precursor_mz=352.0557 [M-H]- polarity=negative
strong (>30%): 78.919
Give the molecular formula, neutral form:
C16H20BrNO3
Any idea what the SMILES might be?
CC(C)N(CC1CCC1)C(=O)c1cc(Br)cc(C(=O)O)c1
Identified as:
3-bromo-5-[(cyclobutylmethyl)(propan-2-yl)carbamoyl]benzoic acid
Instrument:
Bruker timsTOF Pro 2
Collision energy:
60 eV
Collision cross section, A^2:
192.5
